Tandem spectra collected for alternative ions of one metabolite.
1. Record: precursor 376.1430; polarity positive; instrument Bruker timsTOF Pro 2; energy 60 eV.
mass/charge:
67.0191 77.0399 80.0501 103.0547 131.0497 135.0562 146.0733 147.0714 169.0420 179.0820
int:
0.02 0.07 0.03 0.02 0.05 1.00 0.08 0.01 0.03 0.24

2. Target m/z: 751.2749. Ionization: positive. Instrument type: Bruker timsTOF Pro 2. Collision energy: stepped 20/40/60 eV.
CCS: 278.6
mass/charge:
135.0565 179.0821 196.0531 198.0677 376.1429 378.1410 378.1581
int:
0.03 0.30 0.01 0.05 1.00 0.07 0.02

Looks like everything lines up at 375.1357 from 376.1430 as [M+H]+, 375.1338 from 751.2749 as [2M+H]+ neutral.
- Assigned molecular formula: C19H22ClN3O3
- Annotated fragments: from the [M+H]+ precursor, 179.0820 C9H11N2O2+, 131.0497 C9H7O+, 77.0399 C6H5+
- Tentative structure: COc1cc2c(cc1Cl)CN(C(=O)c1n[nH]c3c1CC(C)OC3C)CC2
